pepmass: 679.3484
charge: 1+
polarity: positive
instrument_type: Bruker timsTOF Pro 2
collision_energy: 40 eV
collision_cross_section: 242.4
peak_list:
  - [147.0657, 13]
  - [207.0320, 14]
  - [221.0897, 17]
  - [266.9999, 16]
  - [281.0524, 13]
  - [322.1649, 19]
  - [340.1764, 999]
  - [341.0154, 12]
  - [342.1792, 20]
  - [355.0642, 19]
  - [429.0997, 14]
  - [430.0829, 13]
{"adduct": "[2M+H]+", "neutral_mass": "339.1695", "formula": "C18H21N5O2", "fragments": "340.1764 C18H22N5O2+", "rdbe": "11", "smiles": "N(Cc1nnc2n1CCCCC2)C(=O)C1CC(=O)Nc2ccccc21"}
